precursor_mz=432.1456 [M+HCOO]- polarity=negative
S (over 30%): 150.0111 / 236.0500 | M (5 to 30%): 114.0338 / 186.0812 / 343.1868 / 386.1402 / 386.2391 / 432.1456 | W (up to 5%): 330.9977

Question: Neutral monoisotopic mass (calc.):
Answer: 387.1462
Question: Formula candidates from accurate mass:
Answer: C19H22ClN5O2 (+3.1 ppm), C14H22FN7O3S (-3.8 ppm), C13H23F2N3O8 (+5.4 ppm), C12H27ClFN7S2 (+8.3 ppm); 99 CHNOPSFCl formulas within 10 ppm
Question: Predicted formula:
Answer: C19H22ClN5O2
Question: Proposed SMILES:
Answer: Cn1ncnc1C1COCCN1C(=O)CCCn1ccc2cc(Cl)ccc21
Question: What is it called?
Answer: 4-(5-chloro-1H-indol-1-yl)-1-[3-(1-methyl-1H-1,2,4-triazol-5-yl)morpholin-4-yl]butan-1-one
Question: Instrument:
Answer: Bruker timsTOF Pro 2
Question: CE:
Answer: 20/40/60 eV combined
Question: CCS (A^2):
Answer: 202.4
